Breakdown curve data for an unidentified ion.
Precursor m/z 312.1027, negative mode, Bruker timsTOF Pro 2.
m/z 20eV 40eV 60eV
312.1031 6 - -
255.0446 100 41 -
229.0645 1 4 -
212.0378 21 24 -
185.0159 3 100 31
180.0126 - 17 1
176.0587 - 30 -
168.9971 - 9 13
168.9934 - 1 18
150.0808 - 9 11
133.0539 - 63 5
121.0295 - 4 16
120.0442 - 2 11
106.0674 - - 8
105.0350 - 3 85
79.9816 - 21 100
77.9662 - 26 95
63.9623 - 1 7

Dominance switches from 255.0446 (C10H11N2O4S-) to 79.9816 (H2NO2S-) across the collision energy range.
- Which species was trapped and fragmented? [M-H]-
- Elemental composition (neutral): C13H19N3O4S
- Molecular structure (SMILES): S(N)(=O)(=O)c1cc(CCNC(=O)NCC=C)ccc1OC
